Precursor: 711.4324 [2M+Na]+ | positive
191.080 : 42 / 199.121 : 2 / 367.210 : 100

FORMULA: C19H28N4O2
SMILES: N(CC1CCN(C)C(=O)C1)C(=O)N1Cc2ccccc2N(C)CC1C
INSTRUMENT: Bruker timsTOF Pro 2
COLLISION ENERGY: 60 eV
CCS: 260.2
